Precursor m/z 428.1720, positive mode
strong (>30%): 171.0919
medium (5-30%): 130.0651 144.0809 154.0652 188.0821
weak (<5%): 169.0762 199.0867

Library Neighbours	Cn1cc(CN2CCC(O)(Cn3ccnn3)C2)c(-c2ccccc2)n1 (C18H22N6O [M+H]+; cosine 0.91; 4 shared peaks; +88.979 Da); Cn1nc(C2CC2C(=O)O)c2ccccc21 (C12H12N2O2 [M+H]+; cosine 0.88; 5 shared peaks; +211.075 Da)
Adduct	[M+H-H2O]+
Candidate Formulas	C24H23N5O4 (+0.6 ppm), C19H24ClN9O2 (+2.6 ppm), C22H28FN5S2 (-3.9 ppm), C16H28Cl2F3N7 (+3.9 ppm); 88 CHNOPSFCl formulas within 5 ppm
Formula	C24H23N5O4
Fragments	171.0919 C11H11N2+, 144.0809 C10H10N+, 130.0651 C9H8N+
Class	Diazanaphthalenes / Benzodiazines
Np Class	Alkaloids; Anthranilic acid alkaloids
Smiles	CC1NC2N(C1=O)c1ccccc1C2(O)CC1C(=O)NC(C)c2nc3ccccc3c(=O)n21
Name	Fumiquinazoline a
Instrument	Orbitrap ID-X
Collision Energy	NCE 60%
